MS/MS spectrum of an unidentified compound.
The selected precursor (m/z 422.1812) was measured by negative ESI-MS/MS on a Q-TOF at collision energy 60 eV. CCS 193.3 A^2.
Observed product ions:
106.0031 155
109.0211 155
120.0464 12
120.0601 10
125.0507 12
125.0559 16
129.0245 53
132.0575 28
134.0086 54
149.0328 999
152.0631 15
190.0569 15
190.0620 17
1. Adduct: [M-H]-
2. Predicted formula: C20H24F3N5O2
3. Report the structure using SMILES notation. CN(Cc1cn(C)nc1C(F)(F)F)C(=O)NC1CCCN(C(=O)c2ccccc2)C1
